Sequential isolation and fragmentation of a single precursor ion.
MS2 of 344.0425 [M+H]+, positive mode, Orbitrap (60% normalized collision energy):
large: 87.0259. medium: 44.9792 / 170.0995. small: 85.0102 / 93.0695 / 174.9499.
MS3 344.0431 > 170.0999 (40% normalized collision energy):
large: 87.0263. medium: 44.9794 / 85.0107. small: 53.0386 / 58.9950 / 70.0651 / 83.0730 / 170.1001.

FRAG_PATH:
C13H19BrN3OS+ -(C4H3BrN2O)-> C9H16NS+
Question: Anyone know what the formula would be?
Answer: C13H18BrN3OS
Question: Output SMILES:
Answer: Brc1cnc(OC2CCN(C3CCSC3)CC2)nc1
